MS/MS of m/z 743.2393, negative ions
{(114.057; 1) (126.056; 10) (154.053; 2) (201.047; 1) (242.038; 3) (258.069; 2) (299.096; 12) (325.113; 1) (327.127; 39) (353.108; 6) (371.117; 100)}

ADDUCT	[2M-H]-
FORMULA	C20H21ClN2O3
FRAGMENTS	371.117 C20H20ClN2O3-, 327.127 C19H20ClN2O-, 299.096 C17H16ClN2O-, 242.038 C14H9ClNO-, 126.056 C6H8NO2-
GROUPS	carboxylic acid; amide; tertiary amine; benzene ring; pyrrolidine; aryl chloride
NAME	1-({[(3-chlorophenyl)(phenyl)methyl]carbamoyl}methyl)pyrrolidine-2-carboxylic acid
SMILES	O=C(CN1CCCC1C(=O)O)NC(c1ccccc1)c1cccc(Cl)c1
INSTRUMENT	Bruker timsTOF Pro 2
COLLISION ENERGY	60 eV
CCS	264.1
